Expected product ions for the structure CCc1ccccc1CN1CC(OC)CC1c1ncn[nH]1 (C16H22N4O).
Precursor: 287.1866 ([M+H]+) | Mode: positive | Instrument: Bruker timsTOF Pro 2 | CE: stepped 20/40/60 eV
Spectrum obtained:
91.055 / 35; 103.055 / 9; 117.071 / 21; 119.086 / 100; 135.067 / 11; 167.094 / 18; 218.155 / 12; 287.187 / 70
